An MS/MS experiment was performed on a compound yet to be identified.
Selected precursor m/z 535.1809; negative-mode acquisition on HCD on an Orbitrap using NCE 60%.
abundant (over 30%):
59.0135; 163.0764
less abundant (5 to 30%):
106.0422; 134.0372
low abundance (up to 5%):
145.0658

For [M-H]- the neutral molecule weighs 535.1809 + 1.0073 = 536.1882.
Neutral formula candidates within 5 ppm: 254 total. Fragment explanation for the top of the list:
C23H24N10O6 +0.3 ppm, 100%
C32H34Cl2O3 -0.6 ppm, 100%
C26H32O12 -2.2 ppm, 100%
Candidate C26H32O12 preferred (-2.2 ppm, RDBE 11); candidates such as C23H24N10O6 achieve the same coverage only with more heteroatom kinds.
Which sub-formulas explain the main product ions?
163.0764 C10H11O2-, loss of C16H20O10
134.0372 C8H6O2-, loss of C18H25O10
106.0422 C7H6O-, loss of C19H25O11
59.0135 C2H3O2-, loss of C24H28O10; acetate or sugar cross-ring ion
The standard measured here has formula C26H32O12 and structure CC(=O)OC(C)C(O)(Cc1ccc(O)cc1)C(=O)OCc1ccc(OC2OC(CO)C(O)C(O)C2O)cc1.
Assigned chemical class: Carbohydrates and carbohydrate conjugates
